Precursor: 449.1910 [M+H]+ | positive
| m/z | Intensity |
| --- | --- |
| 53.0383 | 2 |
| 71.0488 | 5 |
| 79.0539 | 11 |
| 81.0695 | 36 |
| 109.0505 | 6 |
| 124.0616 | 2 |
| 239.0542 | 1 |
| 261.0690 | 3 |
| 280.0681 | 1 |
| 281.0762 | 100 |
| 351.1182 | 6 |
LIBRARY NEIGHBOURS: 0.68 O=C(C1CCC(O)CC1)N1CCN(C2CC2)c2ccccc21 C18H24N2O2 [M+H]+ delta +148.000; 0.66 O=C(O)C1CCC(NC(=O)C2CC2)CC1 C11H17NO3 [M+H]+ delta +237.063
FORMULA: C21H23F3N6O2
FRAGMENTS: 351.1182 C15H14F3N6O+; 261.0690 C11H7F2N6+; 81.0695 C6H9+; 79.0539 C6H7+; 71.0488 C4H7O+
RDBE: 12
CLASS: Purines and purine derivatives
SMILES: n1c(Nc2c(F)cc(F)cc2F)n(C2CCOC2)c2nc(NC3CCC(O)CC3)ncc12
NAME: Tanzisertib
INSTRUMENT: Orbitrap ID-X
COLLISION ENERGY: 60% (normalized)
